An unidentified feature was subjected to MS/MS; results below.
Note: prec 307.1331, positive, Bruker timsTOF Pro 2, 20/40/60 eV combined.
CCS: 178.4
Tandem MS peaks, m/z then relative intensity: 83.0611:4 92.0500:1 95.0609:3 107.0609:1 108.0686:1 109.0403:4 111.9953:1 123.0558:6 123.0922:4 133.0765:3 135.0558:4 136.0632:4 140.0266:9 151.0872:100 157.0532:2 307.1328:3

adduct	[M+H]+
formula	C15H19ClN4O
smiles	Cc1n[nH]c(C(C)C)c1C(=O)NC(C)c1ccc(Cl)cn1
